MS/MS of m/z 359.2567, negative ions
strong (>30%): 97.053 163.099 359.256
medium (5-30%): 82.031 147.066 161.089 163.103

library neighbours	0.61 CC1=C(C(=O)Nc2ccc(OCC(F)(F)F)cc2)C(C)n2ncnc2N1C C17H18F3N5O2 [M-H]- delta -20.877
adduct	[M-H]-
formula	C19H32N6O
fragments	163.099 C8H11N4-; 147.066 C7H7N4-; 97.053 C3H5N4-; 82.031 C4H4NO-
smiles	CC1=C(C(=O)NCC2(N(C)C)CCCCCC2)C(C)n2ncnc2N1C
instrument	Bruker timsTOF Pro 2
collision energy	stepped 20/40/60 eV
ccs	194.7
